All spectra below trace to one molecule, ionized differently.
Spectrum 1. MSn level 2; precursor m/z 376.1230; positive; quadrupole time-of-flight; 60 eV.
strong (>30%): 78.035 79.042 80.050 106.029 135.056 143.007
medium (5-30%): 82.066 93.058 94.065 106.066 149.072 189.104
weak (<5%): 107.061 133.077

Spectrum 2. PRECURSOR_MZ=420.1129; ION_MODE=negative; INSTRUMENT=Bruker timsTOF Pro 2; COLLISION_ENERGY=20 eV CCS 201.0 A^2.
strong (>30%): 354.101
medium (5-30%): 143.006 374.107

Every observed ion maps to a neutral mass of 375.1157 from 376.1230 as [M+H]+; 375.1147 from 420.1129 as [M+HCOO]-.
Q: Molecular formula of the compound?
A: C19H19ClFN3O2
Q: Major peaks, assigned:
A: from the [M+H]+ precursor, 143.007 C7H5ClF+; 94.065 C6H8N+; 93.058 C6H7N+; 82.066 C5H8N+; 79.042 C5H5N+
Q: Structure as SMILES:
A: C(C(=O)NC1CCN(C(=O)c2ccncc2)CC1)c1c(F)cccc1Cl
